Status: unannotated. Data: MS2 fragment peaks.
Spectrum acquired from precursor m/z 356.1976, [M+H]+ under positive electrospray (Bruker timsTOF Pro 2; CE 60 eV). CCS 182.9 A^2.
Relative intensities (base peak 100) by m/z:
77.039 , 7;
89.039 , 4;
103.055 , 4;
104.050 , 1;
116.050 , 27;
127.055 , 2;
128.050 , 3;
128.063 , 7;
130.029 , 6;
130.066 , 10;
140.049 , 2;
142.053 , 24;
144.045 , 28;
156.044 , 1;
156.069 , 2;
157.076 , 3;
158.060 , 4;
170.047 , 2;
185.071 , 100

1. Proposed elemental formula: C20H25N3O3
2. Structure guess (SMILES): Cn1cc(C(=O)N2CCOCC3(CCOCC3)C2)c(-c2ccccc2)n1
